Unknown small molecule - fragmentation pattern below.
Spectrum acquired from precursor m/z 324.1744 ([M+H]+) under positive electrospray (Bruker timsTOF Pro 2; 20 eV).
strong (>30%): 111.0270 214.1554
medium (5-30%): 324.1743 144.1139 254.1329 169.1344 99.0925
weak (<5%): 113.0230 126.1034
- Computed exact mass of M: 323.1667
- Key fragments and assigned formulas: 214.1554 C10H20N3O2+; 144.1139 C6H14N3O+; 111.0270 C6H7S+
- Propose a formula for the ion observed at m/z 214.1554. C10H20N3O2+
- Best-fit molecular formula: C16H25N3O2S
- Best-matching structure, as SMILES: CC(C)C(=O)N1CCN(CC(=O)NC(C)c2cccs2)CC1
